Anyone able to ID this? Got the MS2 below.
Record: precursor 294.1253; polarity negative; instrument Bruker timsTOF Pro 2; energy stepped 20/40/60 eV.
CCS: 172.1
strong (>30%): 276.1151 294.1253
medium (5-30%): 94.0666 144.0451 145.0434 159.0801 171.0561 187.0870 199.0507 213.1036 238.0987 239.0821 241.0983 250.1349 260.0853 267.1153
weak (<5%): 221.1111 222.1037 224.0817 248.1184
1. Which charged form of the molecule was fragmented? [M-H]-
2. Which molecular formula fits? C17H17N3O2
3. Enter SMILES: C#CCNC(=O)c1ccccc1NC(=O)c1ccc(C)n1C
